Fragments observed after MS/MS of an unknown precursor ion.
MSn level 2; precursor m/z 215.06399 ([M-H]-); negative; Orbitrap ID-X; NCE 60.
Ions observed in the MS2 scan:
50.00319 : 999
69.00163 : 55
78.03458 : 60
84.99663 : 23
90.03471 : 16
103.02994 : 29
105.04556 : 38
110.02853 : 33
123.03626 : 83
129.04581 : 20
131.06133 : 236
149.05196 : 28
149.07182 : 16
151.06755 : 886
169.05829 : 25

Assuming [M-H]-, subtracting the adduct gives 215.06399 + 1.0073 = 216.0713 Da for the neutral.
For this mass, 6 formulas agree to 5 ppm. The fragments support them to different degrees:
C9H10F2N2O2 +1.1 ppm, 99%
C10H14FO2P -1.3 ppm, 41%
C12H12N2S -3.9 ppm, 55%
The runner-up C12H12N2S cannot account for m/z 151.06755, which C9H10F2N2O2 explains as C8H8FN2-.
The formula C9H10F2N2O2 best accounts for the observed fragments, at +1.1 ppm and RDBE 5.
MS2 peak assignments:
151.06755 C8H8FN2-, loss of CHFO2
131.06133 C8H7N2-, loss of CH2F2O2
123.03626 C6H4FN2-, loss of C3H5FO2
110.02853 C5H3FN2-, loss of C4H6FO2
105.04556 C6H5N2-, loss of C3H4F2O2
Output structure O=C(O)c1c(C(F)F)nc2n1CCCC2, formula C9H10F2N2O2.
